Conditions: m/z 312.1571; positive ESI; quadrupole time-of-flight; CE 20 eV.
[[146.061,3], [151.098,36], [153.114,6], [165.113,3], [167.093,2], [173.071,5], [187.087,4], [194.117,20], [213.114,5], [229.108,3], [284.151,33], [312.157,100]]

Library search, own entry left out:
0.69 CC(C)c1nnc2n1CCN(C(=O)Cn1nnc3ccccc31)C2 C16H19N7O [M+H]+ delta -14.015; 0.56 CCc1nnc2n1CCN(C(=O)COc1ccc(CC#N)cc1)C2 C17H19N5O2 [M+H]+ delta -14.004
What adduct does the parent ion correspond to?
[M+H]+
Which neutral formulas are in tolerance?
C15H17N7O (+1.2 ppm), C14H21N3O5 (+5.5 ppm), C17H26ClNS (+7.6 ppm), C10H23FN5O3P (-7.8 ppm); 29 CHNOPSFCl formulas within 10 ppm
Give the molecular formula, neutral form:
C15H17N7O
Structure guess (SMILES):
CCc1nnc2n1CCN(C(=O)Cn1nnc3ccccc31)C2
